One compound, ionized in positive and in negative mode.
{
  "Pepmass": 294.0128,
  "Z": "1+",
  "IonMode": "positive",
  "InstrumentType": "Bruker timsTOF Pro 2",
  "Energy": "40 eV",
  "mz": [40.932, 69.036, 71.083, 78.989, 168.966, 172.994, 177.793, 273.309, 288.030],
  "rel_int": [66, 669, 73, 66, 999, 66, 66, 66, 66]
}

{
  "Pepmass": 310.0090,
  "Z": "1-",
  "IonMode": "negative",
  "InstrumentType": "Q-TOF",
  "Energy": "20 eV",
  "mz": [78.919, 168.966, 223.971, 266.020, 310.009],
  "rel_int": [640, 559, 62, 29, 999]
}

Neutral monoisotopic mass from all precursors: 311.0161 from 294.0128 as [M+H-H2O]+, 311.0163 from 310.0090 as [M-H]-.
Formula	C13H14BrNO3
Fragments	from the [M+H-H2O]+ precursor, 168.966 C7H6Br+
Smiles	c1ccc(Br)cc1CN(CC(=O)O)C(=O)C1CC1
Name	2-{N-[(3-bromophenyl)methyl]-1-cyclopropylformamido}acetic acid
